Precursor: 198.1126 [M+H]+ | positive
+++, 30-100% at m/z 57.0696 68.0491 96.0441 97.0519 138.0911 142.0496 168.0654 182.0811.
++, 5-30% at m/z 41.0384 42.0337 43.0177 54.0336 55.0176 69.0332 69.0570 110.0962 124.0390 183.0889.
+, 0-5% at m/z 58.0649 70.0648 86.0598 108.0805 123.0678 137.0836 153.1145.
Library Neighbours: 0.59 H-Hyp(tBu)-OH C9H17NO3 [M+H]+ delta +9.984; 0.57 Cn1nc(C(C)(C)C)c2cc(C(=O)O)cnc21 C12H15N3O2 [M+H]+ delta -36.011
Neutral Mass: 197.1052
Candidate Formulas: C10H15NO3 (+0.7 ppm), C8H17F2NS (+1.8 ppm)
Formula: C10H15NO3
Fragments: 138.0911 C8H12NO+; 97.0519 C5H7NO+; 68.0491 C4H6N+
Smiles: Cc1nc(C(C)(C)C)oc1CC(=O)O
Instrument: Orbitrap ID-X
Collision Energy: 60% (normalized)
